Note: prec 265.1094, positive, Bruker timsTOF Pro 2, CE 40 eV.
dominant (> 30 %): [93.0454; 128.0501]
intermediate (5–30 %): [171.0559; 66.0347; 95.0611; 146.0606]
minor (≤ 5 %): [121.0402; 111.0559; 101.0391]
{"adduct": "[M+H]+", "formula": "C15H12N4O", "fragments": "171.0559 C10H7N2O+; 128.0501 C9H6N+; 93.0454 C5H5N2+", "smiles": "Cc1cnc(C(=O)Nc2ccc3ccccc3n2)cn1"}
